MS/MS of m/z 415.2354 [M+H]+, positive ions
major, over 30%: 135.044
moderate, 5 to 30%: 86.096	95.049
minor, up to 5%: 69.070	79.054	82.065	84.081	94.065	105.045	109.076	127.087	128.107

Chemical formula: C22H30N4O4. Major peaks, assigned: 127.087 C6H11N2O+; 95.049 C6H7O+; 86.096 C5H12N+. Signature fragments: 86.096 = leucine/isoleucine immonium. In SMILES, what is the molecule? CCC(C)C(NC(C)=O)C(=O)N1CCC(c2noc(-c3ccccc3OC)n2)CC1. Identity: N-[(2S,3S)-1-{4-[5-(2-methoxyphenyl)-1,2,4-oxadiazol-3-yl]piperidin-1-yl}-3-methyl-1-oxopentan-2-yl]acetamide. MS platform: Orbitrap ID-X. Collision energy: 60% (normalized).
